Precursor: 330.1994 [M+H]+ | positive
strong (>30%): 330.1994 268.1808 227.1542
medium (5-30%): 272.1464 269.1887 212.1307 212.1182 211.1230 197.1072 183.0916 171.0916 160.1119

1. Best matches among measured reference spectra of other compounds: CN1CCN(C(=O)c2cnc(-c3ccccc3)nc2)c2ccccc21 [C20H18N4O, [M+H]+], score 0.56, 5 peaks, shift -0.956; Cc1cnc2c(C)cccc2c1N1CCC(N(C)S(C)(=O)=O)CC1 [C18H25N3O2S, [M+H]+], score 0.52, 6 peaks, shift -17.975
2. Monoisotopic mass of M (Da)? 329.1926
3. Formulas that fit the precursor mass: C9H25F2N9S (-0.1 ppm), C19H27N3S (-1.4 ppm), C10H27N5O7 (+3.3 ppm); 13 CHNOPSFCl formulas within 5 ppm
4. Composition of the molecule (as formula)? C19H27N3S
5. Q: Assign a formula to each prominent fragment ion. 269.1887 C17H23N3+; 268.1808 C17H22N3+; 227.1542 C15H19N2+; 212.1307 C14H16N2+; 212.1182 C13H14N3+; 211.1230 C14H15N2+; 197.1072 C13H13N2+; 160.1119 C11H14N+
6. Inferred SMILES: CCSC1=NC2(CCNCC2)N=C1c1ccc(C(C)(C)C)cc1
7. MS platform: Orbitrap ID-X, MSn scans merged into one pseudo-MS2
8. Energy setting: merged NCE 20/40/45/60
